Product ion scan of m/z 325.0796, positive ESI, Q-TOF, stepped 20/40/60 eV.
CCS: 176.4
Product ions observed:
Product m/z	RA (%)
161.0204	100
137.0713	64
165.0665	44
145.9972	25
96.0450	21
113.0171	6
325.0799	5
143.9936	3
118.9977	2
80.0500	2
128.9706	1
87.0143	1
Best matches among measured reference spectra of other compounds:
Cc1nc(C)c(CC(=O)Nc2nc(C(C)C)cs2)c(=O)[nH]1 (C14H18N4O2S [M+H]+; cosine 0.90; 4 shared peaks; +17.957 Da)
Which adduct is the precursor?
[M+H]+
Formulas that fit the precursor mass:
C12H16Cl2F2N4 (+1.0 ppm), C19H14FO2P (+2.4 ppm), C13H16N4O2S2 (+2.6 ppm), C10H12ClF3N6O (+3.1 ppm); 91 CHNOPSFCl formulas within 10 ppm
Formula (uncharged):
C13H16N4O2S2
Proposed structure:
CSc1sc(NC(=O)Cc2c(C)nc(C)[nH]c2=O)nc1C
